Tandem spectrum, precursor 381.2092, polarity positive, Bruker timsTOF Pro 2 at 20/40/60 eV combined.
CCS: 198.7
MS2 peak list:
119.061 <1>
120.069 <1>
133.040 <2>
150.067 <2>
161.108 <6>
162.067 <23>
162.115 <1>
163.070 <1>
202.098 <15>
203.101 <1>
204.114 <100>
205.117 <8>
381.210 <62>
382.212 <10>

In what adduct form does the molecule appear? [M+H]+. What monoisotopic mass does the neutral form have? 380.2012. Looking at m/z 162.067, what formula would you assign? C8H8N3O+. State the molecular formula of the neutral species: C22H25FN4O. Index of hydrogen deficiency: 12. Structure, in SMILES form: O=C(NCc1ccc(N2CCCC2)nc1)N1CC=C(c2ccc(F)cc2)CC1. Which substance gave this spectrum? 4-(4-fluorophenyl)-N-{[6-(pyrrolidin-1-yl)pyridin-3-yl]methyl}-1,2,3,6-tetrahydropyridine-1-carboxamide.
